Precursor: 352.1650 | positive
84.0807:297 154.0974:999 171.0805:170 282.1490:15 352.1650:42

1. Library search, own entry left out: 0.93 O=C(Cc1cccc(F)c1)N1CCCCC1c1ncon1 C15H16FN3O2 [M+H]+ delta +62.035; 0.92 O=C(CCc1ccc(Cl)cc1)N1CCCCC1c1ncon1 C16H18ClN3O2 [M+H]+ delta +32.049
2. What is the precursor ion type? [M+H]+
3. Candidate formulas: C20H21N3O3 (-1.6 ppm), C11H23FN7O3P (-1.9 ppm), C14H26ClN3O5 (+4.6 ppm); 27 CHNOPSFCl formulas within 5 ppm
4. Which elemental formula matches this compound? C20H21N3O3
5. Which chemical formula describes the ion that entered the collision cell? C20H22N3O3+
6. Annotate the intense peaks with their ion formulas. 171.0805 C12H11O+; 154.0974 C7H12N3O+; 84.0807 C5H10N+
7. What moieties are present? amide; methoxy; benzene ring; piperidine
8. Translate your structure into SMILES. COc1ccc2cccc(CC(=O)N3CCCCC3c3ncon3)c2c1
9. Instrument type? Orbitrap ID-X
10. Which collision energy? 20% (normalized)
